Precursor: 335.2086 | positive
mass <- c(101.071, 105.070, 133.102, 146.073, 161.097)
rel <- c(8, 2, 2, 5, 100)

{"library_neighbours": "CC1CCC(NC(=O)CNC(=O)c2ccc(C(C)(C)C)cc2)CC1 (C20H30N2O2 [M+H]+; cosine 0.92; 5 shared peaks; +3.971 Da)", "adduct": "[M+H]+", "neutral_mass": "334.2005", "candidate_formulas": "C17H26N4O3 (+2.5 ppm), C16H30O7 (+6.5 ppm), C12H24F2N8O (-8.3 ppm); 20 CHNOPSFCl formulas within 10 ppm", "formula": "C17H26N4O3", "fragments": "161.097 C11H13O+; 101.071 C4H9N2O+", "groups": "amide, urea, benzene ring", "smiles": "CNC(=O)NCCNC(=O)CNC(=O)c1ccc(C(C)(C)C)cc1", "instrument": "Bruker timsTOF Pro 2", "collision_energy": "40 eV", "ccs": "190.5"}
